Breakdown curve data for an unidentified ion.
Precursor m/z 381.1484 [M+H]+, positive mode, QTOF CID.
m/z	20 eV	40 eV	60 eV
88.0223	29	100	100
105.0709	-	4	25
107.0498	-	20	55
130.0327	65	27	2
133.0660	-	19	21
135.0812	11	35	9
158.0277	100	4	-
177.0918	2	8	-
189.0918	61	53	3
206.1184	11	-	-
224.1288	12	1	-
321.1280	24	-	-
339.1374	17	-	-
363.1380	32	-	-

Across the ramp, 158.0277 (C6H8NO2S+) is the base peak at the low end and 88.0223 (C3H6NS+) at the high end.
formula	C18H24N2O5S
smiles	CCOc1ccc(CC(CNC(=O)C2CSCN2C(C)=O)C(=O)O)cc1
